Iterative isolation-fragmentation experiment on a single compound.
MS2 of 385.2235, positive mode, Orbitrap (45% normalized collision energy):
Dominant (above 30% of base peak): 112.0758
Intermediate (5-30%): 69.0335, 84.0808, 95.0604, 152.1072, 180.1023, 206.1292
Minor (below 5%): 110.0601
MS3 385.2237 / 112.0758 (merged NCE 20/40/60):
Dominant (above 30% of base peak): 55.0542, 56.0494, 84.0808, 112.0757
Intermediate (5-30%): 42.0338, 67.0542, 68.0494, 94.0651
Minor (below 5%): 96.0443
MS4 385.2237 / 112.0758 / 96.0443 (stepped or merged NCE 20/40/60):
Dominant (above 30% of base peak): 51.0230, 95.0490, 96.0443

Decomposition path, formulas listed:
C21H29N4O3+, minus C15H19N3O2 gives C6H10NO+, minus CH4 gives C5H6NO+
{"adduct": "[M+H]+", "formula": "C21H28N4O3", "smiles": "O=C(Nc1ccccn1)C1CCN(C(=O)C2CCN(C(=O)C3CC3)CC2)CC1"}
